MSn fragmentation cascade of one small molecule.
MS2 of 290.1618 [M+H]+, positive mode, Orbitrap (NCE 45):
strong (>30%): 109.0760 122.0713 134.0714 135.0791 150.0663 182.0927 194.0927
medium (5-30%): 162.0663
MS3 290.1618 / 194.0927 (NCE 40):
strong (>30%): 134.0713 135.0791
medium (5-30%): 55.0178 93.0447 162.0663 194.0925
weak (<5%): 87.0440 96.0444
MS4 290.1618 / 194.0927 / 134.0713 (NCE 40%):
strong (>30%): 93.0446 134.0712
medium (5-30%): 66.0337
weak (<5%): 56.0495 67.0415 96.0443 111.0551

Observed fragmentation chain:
C14H20N5O2+, minus C5H8N2 gives C9H12N3O2+, minus C2H4O2 gives C7H8N3+
- Determine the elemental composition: C14H19N5O2
- Proposed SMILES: C1CC(C(=O)OC)Cn2c1nnc2Cn1nc(C)cc1C
